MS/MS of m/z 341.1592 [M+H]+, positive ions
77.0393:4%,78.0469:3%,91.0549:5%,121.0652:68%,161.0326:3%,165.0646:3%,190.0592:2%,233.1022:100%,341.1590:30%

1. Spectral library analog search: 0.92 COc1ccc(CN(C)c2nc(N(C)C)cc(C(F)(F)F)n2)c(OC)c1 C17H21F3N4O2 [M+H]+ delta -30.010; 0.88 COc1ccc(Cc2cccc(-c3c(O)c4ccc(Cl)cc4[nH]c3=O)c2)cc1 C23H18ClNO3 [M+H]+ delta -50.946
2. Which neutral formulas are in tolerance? C13H21ClN8O (-2.2 ppm), C16H19F3N4O (+2.4 ppm), C15H21FN4O4 (-8.1 ppm); 49 CHNOPSFCl formulas within 10 ppm
3. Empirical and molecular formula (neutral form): C16H19F3N4O
4. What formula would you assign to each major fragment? 233.1022 C9H12F3N4+; 161.0326 C6H4F3N2+; 121.0652 C8H9O+
5. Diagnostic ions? 121.0652 = methoxybenzyl
6. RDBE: 8
7. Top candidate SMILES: COc1ccc(CN(C)c2nc(N(C)C)cc(C(F)(F)F)n2)cc1
8. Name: N2-[(4-methoxyphenyl)methyl]-N2,N4,N4-trimethyl-6-(trifluoromethyl)pyrimidine-2,4-diamine
9. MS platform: Bruker timsTOF Pro 2
10. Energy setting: 20/40/60 eV combined
11. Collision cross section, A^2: 172.3
